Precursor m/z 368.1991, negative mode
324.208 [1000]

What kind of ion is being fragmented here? [M-H]-
Calculate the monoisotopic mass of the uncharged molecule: 369.2052
What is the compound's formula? C21H27N3O3
Peak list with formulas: 324.208 C20H26N3O-
Which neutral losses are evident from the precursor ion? CO2 (carbon dioxide) to 324.208
Structure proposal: Cc1cc(C(=O)N2CCC(C(=O)O)(c3ccccc3)CC2)nn1C(C)(C)C
Instrument: Bruker timsTOF Pro 2
Energy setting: 20 eV
CCS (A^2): 216.0
